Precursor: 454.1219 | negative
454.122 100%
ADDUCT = [M+Cl]-
FORMULA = C21H21N7OS
INSTRUMENT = Orbitrap ID-X
COLLISION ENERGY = stepped or merged NCE 15/20/60
